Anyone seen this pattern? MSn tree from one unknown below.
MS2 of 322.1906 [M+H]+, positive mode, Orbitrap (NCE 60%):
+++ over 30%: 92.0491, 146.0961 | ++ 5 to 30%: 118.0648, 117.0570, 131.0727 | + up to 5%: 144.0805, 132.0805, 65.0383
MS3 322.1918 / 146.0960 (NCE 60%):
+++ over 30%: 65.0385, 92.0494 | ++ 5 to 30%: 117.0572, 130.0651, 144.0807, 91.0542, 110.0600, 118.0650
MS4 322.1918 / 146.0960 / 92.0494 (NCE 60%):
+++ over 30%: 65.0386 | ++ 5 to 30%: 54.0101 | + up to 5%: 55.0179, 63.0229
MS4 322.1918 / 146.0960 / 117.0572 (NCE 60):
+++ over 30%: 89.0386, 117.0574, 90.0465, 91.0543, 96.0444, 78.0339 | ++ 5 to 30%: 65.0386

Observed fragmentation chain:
C20H24N3O+, minus C10H12N2O gives C10H12N+, minus C4H6 gives C6H6N+
C20H24N3O+, minus C10H12N2O gives C10H12N+, minus C2H5 gives C8H7N+
1. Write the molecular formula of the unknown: C20H23N3O
2. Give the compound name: N-[(1R,2R)-1-amino-2,3-dihydro-1H-inden-2-yl]-1-(pyridin-3-yl)cyclopentane-1-carboxamide
3. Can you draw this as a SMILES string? NC1c2ccccc2CC1NC(=O)C1(c2cccnc2)CCCC1
